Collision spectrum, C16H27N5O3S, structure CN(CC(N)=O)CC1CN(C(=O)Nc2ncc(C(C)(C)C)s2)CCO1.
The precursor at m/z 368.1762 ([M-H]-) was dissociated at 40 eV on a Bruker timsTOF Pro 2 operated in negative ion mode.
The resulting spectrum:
**low abundance** 125.0725,254.1268
**less abundant** 155.0642,97.9938,129.0669,111.0558,368.1769,186.1246,168.1143
**abundant** 87.0558
